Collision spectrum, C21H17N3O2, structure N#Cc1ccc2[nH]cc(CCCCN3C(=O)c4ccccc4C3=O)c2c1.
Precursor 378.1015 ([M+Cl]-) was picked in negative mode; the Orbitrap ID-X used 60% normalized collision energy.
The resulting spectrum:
130.0164:10 146.0238:100 154.0523:3 158.0112:33 159.0190:7
